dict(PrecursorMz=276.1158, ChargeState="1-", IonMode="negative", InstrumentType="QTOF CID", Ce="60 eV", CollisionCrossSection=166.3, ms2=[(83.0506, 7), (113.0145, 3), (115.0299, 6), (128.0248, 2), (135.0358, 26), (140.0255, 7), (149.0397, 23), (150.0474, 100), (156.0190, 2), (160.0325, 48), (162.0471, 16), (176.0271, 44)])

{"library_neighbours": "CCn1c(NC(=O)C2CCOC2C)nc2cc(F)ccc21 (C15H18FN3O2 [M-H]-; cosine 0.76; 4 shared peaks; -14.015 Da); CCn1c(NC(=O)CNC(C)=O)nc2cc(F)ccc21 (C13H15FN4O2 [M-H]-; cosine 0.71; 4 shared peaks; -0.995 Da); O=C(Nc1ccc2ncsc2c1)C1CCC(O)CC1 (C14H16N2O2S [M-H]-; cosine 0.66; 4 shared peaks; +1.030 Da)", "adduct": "[M-H]-", "candidate_formulas": "C14H16FN3O2 (+1.5 ppm), C9H19F4N3S (-1.8 ppm), C8H18F3N3O4 (-6.7 ppm); 17 CHNOPSFCl formulas within 10 ppm", "formula": "C14H16FN3O2", "precursor_ion": "C14H15FN3O2-", "groups": "amide, benzene ring, imidazole, aryl fluoride", "smiles": "CC(C)C1(C(=O)Nc2nc3ccc(F)cc3[nH]2)COC1"}
